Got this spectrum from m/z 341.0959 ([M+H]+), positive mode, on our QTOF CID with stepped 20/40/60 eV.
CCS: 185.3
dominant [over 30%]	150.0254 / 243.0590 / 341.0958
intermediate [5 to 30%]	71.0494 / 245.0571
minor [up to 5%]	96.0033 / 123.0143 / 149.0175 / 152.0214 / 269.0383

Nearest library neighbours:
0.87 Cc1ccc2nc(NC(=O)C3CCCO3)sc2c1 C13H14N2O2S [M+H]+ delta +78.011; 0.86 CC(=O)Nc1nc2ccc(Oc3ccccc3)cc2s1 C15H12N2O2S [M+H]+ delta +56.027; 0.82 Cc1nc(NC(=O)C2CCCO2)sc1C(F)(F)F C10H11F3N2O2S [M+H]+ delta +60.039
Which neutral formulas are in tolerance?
C18H16N2O3S (+1.4 ppm), C10H20N4O5S2 (+3.3 ppm), C10H15ClF2N6O3 (+7.1 ppm), C13H14F2N6OS (-9.3 ppm); 96 CHNOPSFCl formulas within 10 ppm
Neutral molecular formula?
C18H16N2O3S
Can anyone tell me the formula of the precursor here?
C18H17N2O3S+
Give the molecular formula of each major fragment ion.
243.0590 C13H11N2OS+; 150.0254 C7H6N2S+; 123.0143 C6H5NS+; 71.0494 C4H7O+
Connectivity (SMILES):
O=C(Nc1nc2ccc(Oc3ccccc3)cc2s1)C1CCCO1
Chemical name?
N-(6-phenoxy-1,3-benzothiazol-2-yl)oxolane-2-carboxamide
